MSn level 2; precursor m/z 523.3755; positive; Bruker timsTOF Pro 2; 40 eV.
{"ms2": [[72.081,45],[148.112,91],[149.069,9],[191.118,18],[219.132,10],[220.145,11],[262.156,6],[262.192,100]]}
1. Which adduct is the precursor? [2M+H]+
2. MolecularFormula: C15H23N3O
3. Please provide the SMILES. CC(C)Nc1cccc(CNC(=O)N(C)C2CC2)c1
